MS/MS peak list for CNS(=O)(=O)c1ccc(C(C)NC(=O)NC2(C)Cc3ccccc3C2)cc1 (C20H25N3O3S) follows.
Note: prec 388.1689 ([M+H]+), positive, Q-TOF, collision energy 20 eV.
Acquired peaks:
131.0862 23
134.0973 4
167.0167 3
191.1188 3
198.0593 30
227.0489 4
241.0655 6
258.0916 95
388.1696 100
CCS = 192.5
